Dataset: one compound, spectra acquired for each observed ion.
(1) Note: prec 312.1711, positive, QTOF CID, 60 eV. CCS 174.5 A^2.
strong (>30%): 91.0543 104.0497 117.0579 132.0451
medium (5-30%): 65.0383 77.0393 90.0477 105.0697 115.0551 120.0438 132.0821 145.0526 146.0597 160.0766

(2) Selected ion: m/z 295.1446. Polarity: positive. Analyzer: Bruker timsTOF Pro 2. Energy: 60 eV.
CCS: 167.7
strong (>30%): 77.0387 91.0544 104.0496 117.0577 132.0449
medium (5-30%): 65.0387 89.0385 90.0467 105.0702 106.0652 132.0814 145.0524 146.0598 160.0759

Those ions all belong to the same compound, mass 311.1638 from 312.1711 as [M+H]+, 311.1639 from 295.1446 as [M+H-NH3]+.
Candidate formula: C18H21N3O2
Which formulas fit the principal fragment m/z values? from the [M+H-NH3]+ precursor, 132.0449 C8H6NO+; 117.0577 C8H7N+; 104.0496 C7H6N+; 91.0544 C7H7+; 77.0387 C6H5+
Propose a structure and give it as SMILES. c1(C(N)=O)c(C)cccc1NCC(=O)N(CC)c1ccccc1
Proper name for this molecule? 2-({[ethyl(phenyl)carbamoyl]methyl}amino)-6-methylbenzamide
